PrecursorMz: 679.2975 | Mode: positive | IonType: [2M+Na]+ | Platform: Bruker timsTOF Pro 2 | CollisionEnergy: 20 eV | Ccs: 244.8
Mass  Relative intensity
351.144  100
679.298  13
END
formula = C17H20N4O3
